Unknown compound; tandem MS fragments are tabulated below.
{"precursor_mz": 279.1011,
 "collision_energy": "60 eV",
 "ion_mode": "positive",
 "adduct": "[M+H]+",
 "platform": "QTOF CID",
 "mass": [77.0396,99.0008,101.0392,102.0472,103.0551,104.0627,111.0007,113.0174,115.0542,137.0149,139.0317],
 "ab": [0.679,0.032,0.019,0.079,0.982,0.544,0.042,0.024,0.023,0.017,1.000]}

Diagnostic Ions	77.0396 = phenyl
Formula	C13H15ClN4O
Smiles	Cc1cc(Cl)ccc1Cn1cc(C(=O)N(C)C)nn1
